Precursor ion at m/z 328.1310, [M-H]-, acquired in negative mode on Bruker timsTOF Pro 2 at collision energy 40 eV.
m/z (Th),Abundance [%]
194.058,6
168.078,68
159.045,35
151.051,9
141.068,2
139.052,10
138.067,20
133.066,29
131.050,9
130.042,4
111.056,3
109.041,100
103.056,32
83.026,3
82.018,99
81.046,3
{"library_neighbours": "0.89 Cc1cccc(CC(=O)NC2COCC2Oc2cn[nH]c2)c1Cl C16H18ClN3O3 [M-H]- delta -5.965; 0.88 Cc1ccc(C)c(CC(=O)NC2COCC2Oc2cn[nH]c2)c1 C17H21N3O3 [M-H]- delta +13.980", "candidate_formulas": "C17H19N3O4 (+2.2 ppm), C15H24NO5P (-2.8 ppm), C18H20FN3S (+6.3 ppm); 46 CHNOPSFCl formulas within 10 ppm", "formula": "C17H19N3O4", "precursor_ion": "C17H18N3O4-", "smiles": "O=C(Cc1ccc2c(c1)COC2)NC1COCC1Oc1cn[nH]c1"}
